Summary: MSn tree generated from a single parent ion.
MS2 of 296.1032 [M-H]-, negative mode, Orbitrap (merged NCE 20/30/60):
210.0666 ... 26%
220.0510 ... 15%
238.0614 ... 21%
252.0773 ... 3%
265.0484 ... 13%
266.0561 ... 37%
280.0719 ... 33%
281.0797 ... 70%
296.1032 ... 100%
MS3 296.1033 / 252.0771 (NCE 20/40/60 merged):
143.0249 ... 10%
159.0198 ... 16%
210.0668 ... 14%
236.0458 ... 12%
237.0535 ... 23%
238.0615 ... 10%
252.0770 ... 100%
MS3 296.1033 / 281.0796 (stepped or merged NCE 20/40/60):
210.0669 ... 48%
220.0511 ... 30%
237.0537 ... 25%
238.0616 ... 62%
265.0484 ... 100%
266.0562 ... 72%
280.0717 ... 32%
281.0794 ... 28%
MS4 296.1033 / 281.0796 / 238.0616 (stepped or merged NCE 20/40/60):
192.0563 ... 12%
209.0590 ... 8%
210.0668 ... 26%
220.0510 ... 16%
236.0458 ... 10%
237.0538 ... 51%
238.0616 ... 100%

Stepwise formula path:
C16H14N3O3-, minus C2H4O gives C14H10N3O2-
C16H14N3O3-, minus CH3 gives C15H11N3O3-, minus C2H3O gives C13H8N3O2-
1. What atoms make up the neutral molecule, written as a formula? C16H15N3O3
2. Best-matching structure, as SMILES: c1(Nc2ncnc3cc(OC)c(OC)cc23)cccc(O)c1
3. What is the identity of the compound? whi-p180
